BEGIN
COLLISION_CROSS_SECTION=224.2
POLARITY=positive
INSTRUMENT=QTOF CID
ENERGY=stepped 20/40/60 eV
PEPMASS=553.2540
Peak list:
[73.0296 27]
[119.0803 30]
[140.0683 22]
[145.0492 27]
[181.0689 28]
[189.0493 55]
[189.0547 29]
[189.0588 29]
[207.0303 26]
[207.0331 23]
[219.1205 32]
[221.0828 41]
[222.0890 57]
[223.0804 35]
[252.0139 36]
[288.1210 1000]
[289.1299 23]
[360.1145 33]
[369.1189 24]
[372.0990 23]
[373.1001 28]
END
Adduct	[2M+Na]+
Neutral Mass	265.1314
Formula	C14H19NO4
Precursor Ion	C28H38N2NaO8+
Name	2-[2-(3-methoxyphenyl)acetamido]-3-methylbutanoic acid
Smiles	C(=O)(O)C(NC(=O)Cc1cccc(OC)c1)C(C)C
